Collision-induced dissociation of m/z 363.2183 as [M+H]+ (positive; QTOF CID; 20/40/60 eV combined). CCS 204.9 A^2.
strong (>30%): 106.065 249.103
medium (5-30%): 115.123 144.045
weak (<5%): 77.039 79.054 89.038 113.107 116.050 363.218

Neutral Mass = 362.2107
Precursor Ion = C22H27N4O+
Fragments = 249.103 C16H13N2O+, 144.045 C9H6NO+, 116.050 C8H6N+, 115.123 C6H15N2+, 106.065 C7H8N+, 89.038 C7H5+
Formula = C22H26N4O
Rdbe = 12
Groups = amide, tertiary amine, benzene ring, indole, piperazine
Smiles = c1(CN2CCN(CC)CC2)ccc(NC(=O)c2cc3ccccc3[nH]2)cc1
